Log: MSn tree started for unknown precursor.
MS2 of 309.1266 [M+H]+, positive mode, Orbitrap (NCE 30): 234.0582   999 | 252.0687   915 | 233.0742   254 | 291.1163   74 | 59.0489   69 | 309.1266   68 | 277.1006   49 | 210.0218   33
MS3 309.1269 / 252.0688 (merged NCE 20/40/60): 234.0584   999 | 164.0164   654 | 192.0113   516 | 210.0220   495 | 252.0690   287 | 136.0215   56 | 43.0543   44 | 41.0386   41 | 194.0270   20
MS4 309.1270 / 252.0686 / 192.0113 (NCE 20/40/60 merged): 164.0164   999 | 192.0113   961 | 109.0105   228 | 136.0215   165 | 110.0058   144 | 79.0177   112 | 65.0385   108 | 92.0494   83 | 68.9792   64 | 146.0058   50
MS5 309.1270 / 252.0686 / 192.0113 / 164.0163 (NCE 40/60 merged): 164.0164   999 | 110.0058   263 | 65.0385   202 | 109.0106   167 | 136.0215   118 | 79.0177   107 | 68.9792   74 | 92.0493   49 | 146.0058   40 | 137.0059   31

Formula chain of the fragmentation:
C15H21N2O3S+, minus C3H7N gives C12H14NO3S+, minus C3H8O gives C9H6NO2S+, minus CO gives C8H6NOS+
Q: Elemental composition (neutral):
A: C15H20N2O3S
Q: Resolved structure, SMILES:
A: CCCn1ccc2sc(C)c(C(=O)NCCOC)c2c1=O
Q: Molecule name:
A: N-(2-METHOXYETHYL)-2-METHYL-4-OXO-5-PROPYL-4H,5H-THIENO[3,2-C]PYRIDINE-3-CARBOXAMIDE
